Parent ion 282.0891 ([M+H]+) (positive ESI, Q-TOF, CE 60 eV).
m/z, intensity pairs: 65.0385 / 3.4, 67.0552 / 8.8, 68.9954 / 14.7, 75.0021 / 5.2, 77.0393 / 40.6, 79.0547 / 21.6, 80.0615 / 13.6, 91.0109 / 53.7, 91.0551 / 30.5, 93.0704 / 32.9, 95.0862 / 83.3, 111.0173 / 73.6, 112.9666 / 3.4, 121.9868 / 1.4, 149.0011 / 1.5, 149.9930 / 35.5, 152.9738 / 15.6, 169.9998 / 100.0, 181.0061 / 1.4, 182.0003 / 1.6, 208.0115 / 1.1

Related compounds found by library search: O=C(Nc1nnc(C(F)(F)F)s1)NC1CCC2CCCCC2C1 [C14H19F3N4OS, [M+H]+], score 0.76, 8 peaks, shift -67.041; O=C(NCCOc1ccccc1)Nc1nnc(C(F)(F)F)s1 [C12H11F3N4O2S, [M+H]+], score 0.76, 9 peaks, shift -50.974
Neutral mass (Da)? 281.0810
From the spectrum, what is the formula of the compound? C10H14F3N3OS
Which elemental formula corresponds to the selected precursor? C10H15F3N3OS+
Can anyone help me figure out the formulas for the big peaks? 169.9998 C3H3F3N3S+, 149.9930 C3H2F2N3S+, 95.0862 C7H11+
SMILES: CC1(CO)CCCC1Nc1nnc(C(F)(F)F)s1
